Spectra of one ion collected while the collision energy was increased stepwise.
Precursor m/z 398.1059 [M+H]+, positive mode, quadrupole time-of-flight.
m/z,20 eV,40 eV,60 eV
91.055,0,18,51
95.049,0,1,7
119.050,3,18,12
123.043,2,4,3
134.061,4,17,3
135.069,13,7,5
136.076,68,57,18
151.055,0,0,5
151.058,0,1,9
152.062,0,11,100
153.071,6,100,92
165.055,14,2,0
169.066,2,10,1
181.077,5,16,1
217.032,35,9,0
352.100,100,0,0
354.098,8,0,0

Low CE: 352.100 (C20H18NO3S+) most intense. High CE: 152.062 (C12H8+) most intense.
Fragments: 352.100 C20H18NO3S+, 217.032 C12H9O2S+, 165.055 C9H9O3+, 153.071 C12H9+, 152.062 C12H8+, 136.076 C8H10NO+, 135.069 C8H9NO+, 134.061 C8H8NO+
Formula: C21H19NO5S
Smiles: O=C(O)C(Cc1ccc(O)cc1)NS(=O)(=O)c1ccc(-c2ccccc2)cc1
